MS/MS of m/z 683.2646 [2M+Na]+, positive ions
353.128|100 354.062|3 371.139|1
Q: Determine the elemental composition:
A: C18H19FN2O3
Q: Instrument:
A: Bruker timsTOF Pro 2
Q: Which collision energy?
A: 40 eV
Q: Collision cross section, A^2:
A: 248.5
